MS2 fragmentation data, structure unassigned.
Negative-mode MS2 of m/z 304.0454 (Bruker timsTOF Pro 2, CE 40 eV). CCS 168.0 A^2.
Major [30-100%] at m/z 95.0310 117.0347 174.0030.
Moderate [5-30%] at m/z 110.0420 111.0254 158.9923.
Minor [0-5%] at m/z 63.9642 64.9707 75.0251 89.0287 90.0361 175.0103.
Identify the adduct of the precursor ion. [M-H]-. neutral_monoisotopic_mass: 305.0522. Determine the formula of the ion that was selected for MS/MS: C15H11FNO3S-. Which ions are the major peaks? 174.0030 C6H5FNO2S-, 158.9923 C6H4FO2S-, 117.0347 C8H5O-, 95.0310 C6H4F-. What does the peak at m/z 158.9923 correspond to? C6H4FO2S-. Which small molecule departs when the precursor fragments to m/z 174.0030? C9H6O. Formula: C15H12FNO3S. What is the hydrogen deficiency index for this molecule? 10. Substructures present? sulfonamide, benzene ring, furan, aryl fluoride. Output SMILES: O=S(=O)(NCc1cc2ccccc2o1)c1cccc(F)c1.
